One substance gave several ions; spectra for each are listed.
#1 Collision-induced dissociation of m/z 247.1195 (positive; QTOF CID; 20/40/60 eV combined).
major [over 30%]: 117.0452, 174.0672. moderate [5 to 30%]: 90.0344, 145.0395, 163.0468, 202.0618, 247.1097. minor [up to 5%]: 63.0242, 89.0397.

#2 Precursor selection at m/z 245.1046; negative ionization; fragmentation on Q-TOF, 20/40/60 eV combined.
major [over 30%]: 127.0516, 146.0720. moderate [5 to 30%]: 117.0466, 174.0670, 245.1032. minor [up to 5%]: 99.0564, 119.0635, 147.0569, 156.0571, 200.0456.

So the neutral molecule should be 246.1122 from 247.1195 as [M+H]+; 246.1119 from 245.1046 as [M-H]-.
Q: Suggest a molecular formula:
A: C12H14N4O2
Q: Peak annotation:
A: from the [M-H]- precursor, 200.0456 C10H6N3O2-; 174.0670 C9H8N3O-; 146.0720 C8H8N3-; 127.0516 C5H7N2O2-; 117.0466 C7H5N2-
Q: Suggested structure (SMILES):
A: CCNC(=O)CNC(=O)c1ccc(C#N)c(C)n1
Q: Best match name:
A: 2-[(5-cyano-6-methylpyridin-2-yl)formamido]-N-ethylacetamide
